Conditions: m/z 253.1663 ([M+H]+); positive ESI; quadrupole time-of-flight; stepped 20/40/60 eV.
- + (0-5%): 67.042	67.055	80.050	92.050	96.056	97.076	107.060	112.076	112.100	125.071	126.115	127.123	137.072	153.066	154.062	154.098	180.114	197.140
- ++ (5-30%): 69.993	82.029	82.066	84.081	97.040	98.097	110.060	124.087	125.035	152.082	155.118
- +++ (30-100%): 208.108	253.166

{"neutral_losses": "C2H7N (dimethylamine or ethylamine) to 208.108", "formula": "C12H20N4O2", "smiles": "CCc1nc(C(=O)N2CCCC(N(C)C)C2)no1"}
